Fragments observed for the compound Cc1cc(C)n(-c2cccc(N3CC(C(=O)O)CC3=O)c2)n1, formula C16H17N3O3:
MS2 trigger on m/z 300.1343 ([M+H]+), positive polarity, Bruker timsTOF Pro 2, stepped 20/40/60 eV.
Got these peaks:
103.0546 2
117.0575 5 C8H7N+
130.0655 11 C9H8N+
131.0721 10
132.0768 5
144.0742 3
145.0771 7
159.0923 10 C10H11N2+
160.0906 5
169.0772 2 C11H9N2+
171.0908 2 C11H11N2+
172.0982 3
184.0901 2
186.1026 3 C11H12N3+
200.1192 18 C12H14N3+
214.0981 3 C12H12N3O+
300.1349 100 C16H18N3O3+
Ion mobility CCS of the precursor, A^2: 173.7
